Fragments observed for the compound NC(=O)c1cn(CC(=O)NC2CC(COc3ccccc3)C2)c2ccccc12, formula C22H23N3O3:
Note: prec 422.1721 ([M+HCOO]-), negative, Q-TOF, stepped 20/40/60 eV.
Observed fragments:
93.035; 0.37 [C6H5O-] / 130.066; 0.15 [C9H8N-] / 159.056; 0.03 [C9H7N2O-] / 171.056; 0.16 [C10H7N2O-] / 173.072; 0.04 [C10H9N2O-] / 282.125; 0.02 [C16H16N3O2-] / 376.167; 1.00 [C22H22N3O3-]
